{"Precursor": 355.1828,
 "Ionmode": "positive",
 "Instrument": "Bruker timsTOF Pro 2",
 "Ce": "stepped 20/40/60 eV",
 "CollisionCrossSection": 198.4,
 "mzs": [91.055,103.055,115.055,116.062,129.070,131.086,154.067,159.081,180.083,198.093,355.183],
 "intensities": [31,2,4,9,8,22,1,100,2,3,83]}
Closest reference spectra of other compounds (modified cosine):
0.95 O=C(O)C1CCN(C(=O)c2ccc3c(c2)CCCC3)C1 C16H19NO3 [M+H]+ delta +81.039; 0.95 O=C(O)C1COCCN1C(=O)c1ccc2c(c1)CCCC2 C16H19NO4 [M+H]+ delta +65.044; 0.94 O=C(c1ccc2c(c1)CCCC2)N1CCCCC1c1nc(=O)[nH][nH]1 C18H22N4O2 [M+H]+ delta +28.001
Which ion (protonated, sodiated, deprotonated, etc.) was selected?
[M+H]+
Give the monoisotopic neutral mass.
354.1744
Anyone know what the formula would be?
C21H23FN2O2
What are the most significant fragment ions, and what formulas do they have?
131.086 C10H11+, 129.070 C10H9+, 116.062 C9H8+, 115.055 C9H7+, 91.055 C7H7+
Are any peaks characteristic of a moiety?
91.055 = benzyl/tropylium
What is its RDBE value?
11
Deduced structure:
O=C(Nc1cc(F)cc(N2CCOCC2)c1)c1ccc2c(c1)CCCC2
